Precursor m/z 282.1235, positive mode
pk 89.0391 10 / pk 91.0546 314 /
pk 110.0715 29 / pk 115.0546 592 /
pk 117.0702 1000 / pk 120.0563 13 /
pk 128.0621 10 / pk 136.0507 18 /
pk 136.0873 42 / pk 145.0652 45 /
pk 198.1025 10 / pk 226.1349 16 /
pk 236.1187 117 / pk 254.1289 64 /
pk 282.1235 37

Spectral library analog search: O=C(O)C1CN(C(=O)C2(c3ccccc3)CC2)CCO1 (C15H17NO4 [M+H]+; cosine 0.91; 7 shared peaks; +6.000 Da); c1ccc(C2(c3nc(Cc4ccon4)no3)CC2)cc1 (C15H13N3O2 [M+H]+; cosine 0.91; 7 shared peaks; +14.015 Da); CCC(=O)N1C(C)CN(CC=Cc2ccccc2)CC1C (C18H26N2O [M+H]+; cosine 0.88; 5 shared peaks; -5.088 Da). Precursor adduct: [M+H]+. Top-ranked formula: C16H15N3O2. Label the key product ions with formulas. 254.1289 C15H16N3O+, 236.1187 C15H14N3+, 117.0702 C9H9+, 115.0546 C9H7+, 91.0546 C7H7+. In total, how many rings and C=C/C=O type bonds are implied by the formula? 11. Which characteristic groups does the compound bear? benzene ring. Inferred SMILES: Cc1cc(Cc2noc(C3(c4ccccc4)CC3)n2)no1. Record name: 3-[(5-methyl-1,2-oxazol-3-yl)methyl]-5-(1-phenylcyclopropyl)-1,2,4-oxadiazole. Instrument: Bruker timsTOF Pro 2. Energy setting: stepped 20/40/60 eV. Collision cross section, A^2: 163.2.
